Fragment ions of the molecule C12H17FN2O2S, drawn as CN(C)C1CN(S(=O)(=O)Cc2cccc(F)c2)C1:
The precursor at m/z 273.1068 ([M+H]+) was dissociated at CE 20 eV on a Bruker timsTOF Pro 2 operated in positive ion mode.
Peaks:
[84.0811 3; 99.0920 14; 109.0451 100; 135.0613 3; 154.1031 5; 164.0876 15; 273.1075 67]
CCS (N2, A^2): 156.1
